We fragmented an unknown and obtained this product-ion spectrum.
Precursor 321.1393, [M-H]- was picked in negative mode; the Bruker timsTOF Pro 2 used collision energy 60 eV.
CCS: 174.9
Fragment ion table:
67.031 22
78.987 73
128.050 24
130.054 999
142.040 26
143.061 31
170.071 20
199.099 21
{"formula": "C15H22N4O2S", "smiles": "C1CN(CCS(C)(=O)=O)CCN1Cc1ccc2cn[nH]c2c1"}
